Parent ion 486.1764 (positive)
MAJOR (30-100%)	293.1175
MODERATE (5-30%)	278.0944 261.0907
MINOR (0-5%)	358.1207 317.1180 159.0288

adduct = [M+NH4]+
neutral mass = 468.1420
formula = C25H24O9
class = Benzene and substituted derivatives / Terphenyls
name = Echoside B
smiles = COc1c(-c2ccccc2)cc(OC2OC(C(=O)O)C(O)C(O)C2O)c(-c2ccccc2)c1O
main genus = Streptomyces
instrument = Orbitrap ID-X
collision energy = 20% (normalized)
